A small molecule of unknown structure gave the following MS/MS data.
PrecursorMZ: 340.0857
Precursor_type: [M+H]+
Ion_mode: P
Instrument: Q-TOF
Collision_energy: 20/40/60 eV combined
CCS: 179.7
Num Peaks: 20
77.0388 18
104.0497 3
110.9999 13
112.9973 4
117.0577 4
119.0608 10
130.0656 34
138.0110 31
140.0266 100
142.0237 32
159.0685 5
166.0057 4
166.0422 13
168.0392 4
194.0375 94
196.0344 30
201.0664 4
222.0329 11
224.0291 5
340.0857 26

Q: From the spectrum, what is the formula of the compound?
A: C18H14ClN3O2
Q: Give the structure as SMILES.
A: O=C1CC(c2nc(-c3ccccc3)no2)CN1c1ccccc1Cl
Q: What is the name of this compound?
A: 1-(2-chlorophenyl)-4-(3-phenyl-1,2,4-oxadiazol-5-yl)pyrrolidin-2-one
